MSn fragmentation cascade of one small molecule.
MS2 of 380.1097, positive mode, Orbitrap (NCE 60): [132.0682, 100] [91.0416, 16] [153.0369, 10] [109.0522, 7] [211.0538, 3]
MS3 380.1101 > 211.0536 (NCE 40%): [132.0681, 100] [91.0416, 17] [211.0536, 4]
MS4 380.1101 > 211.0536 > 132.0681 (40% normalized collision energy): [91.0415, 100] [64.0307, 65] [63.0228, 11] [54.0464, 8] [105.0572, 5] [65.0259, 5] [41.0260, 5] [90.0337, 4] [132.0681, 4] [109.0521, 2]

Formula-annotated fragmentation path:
C17H22N3O3S2+ -(C8H11NOS)-> C9H11N2O2S+ -(CH3O2S)-> C8H8N2+
ADDUCT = [M+H]+
FORMULA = C17H21N3O3S2
SMILES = CCCc1cc(C(=O)NN=C(C)c2ccc(NS(C)(=O)=O)cc2)cs1
